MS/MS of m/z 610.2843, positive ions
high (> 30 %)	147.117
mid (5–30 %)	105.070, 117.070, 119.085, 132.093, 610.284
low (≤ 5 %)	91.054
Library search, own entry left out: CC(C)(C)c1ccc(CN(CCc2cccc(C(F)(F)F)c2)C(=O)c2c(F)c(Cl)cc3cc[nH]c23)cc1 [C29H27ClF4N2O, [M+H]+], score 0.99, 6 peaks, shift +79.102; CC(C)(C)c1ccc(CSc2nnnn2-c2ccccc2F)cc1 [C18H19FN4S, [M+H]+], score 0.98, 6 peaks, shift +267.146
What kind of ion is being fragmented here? [M+H]+
Formula: C35H39N5O3S
Composition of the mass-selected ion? C35H40N5O3S+
RDB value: 19
Annotation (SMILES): CCn1c(CCCc2ccc(-c3ccc(NS(=O)(=O)c4ccccc4)cn3)cc2)nn(Cc2ccc(C(C)(C)C)cc2)c1=O
MS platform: Orbitrap ID-X
Which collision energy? stepped or merged NCE 15/20/45/60
